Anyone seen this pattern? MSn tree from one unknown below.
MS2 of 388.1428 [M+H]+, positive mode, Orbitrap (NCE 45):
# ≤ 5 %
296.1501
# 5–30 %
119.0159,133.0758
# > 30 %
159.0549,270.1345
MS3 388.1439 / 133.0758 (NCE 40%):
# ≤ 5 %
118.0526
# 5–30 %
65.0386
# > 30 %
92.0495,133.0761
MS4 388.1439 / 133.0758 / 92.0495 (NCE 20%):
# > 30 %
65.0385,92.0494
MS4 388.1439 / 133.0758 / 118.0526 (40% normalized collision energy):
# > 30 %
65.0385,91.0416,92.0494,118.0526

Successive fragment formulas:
C18H22N5O3S+, minus C10H13N3O3S gives C8H9N2+, minus C2H3N gives C6H6N+
C18H22N5O3S+, minus C10H13N3O3S gives C8H9N2+, minus CH3 gives C7H6N2+
FORMULA	C18H21N5O3S
SMILES	Cc1nn(C2CCS(=O)(=O)C2)c(C)c1NC(=O)c1ccc2c(c1)ncn2C
